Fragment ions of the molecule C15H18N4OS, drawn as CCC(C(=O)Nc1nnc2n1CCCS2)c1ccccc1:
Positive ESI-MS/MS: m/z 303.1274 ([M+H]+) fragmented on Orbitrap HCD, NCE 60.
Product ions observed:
**ABUNDANT** 91.054 [C7H7+], 157.054 [C5H9N4S+]
**LESS ABUNDANT** 119.085 [C9H11+], 129.023 [C3H5N4S+]
**LOW ABUNDANCE** 116.015 [C2H4N4S+]
